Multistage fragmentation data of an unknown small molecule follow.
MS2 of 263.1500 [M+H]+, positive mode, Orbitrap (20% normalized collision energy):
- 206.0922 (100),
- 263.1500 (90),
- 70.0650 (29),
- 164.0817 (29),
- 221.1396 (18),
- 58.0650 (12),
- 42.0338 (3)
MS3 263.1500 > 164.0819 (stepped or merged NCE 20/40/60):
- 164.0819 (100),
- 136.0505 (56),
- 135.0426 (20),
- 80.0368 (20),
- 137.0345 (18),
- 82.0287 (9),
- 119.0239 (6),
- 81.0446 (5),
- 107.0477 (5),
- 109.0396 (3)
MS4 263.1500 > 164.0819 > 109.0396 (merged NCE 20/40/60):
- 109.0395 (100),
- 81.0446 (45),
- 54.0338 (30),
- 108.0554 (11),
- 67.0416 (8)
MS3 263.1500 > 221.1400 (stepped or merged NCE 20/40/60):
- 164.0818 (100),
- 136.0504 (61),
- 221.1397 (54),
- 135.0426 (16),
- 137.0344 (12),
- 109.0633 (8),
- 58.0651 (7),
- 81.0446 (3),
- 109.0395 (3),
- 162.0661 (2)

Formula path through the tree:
C13H19N4O2+ -(C5H9NO)-> C8H10N3O+ -(C3H5N)-> C5H5N2O+
C13H19N4O2+ -(C2H2O)-> C11H17N4O+
- Assigned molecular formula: C13H18N4O2
- Structure, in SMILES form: CCN(C(C)=O)c1ccc(NC(=O)NC2CC2)cn1
